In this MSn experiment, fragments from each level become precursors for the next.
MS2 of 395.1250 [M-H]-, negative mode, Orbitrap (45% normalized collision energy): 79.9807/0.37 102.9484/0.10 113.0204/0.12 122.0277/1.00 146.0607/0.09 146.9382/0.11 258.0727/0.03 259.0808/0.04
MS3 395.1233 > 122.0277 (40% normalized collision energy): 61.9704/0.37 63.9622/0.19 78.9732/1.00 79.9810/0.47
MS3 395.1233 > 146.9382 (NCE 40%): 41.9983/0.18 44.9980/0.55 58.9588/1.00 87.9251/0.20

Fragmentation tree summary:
C19H21F2N2O3S- -(C16H13F2NO)-> C3H8NO2S-
Formula	C19H22F2N2O3S
Class	Benzenoids > Benzene and substituted derivatives > Anilides
Smiles	CC(CNS(=O)(=O)C(C)C)c1ccc(NC(=O)c2cc(F)cc(F)c2)cc1
